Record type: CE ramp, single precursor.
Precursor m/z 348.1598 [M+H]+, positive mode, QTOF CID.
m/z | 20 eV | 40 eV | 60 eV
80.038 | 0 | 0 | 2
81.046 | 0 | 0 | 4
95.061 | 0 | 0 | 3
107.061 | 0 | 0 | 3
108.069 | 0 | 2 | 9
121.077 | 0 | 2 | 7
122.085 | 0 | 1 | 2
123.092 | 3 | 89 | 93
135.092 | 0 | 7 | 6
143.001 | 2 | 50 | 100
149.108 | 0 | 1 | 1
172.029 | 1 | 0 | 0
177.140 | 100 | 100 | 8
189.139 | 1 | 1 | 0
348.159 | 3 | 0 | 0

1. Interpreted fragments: 143.001 C5H4ClN2O+, 123.092 C7H11N2+
2. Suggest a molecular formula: C17H22ClN5O
3. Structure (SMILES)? c1cn(CC2CC2)c(C2N(C(=O)c3nn(C)cc3Cl)CC2(C)C)n1
